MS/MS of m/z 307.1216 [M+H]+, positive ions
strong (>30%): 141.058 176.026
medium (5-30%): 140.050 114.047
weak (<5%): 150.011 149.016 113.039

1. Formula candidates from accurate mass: C13H20ClFN2O3 (-1.1 ppm), C16H19ClN2O2 (+2.7 ppm), C15H24Cl2O2 (-3.3 ppm), C9H15F5N4O2 (+9.2 ppm); 45 CHNOPSFCl formulas within 10 ppm
2. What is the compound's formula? C16H19ClN2O2
3. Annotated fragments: 176.026 C10H7ClN+; 141.058 C10H7N+; 140.050 C10H6N+
4. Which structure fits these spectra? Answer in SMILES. COC1CC(CO)N(Cc2ccc(Cl)c3cccnc23)C1
5. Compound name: [(2S,4R)-1-[(5-chloroquinolin-8-yl)methyl]-4-methoxypyrrolidin-2-yl]methanol
6. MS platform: Bruker timsTOF Pro 2
7. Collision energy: 60 eV
8. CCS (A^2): 166.3
